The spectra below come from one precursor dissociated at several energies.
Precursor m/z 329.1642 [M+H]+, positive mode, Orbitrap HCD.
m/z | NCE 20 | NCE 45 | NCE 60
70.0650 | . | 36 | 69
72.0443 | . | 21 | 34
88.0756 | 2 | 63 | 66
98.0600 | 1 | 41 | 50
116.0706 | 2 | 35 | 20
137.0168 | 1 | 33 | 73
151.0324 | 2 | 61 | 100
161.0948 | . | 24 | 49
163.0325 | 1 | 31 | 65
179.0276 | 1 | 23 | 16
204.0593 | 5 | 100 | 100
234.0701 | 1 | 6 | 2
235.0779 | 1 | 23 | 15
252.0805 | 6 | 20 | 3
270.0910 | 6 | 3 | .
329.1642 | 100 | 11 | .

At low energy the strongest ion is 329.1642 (C14H25N4O3S+), but at high energy 151.0324 (C7H7N2S+) outgrows it.
Q: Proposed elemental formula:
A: C14H24N4O3S
Q: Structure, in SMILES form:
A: CC(C)NS(=O)(=O)c1cnccc1N1CCN(CCO)CC1
Q: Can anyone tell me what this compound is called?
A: 4-[4-(2-hydroxyethyl)-1-piperazinyl]-N-isopropyl-3-pyridinesulfonamide
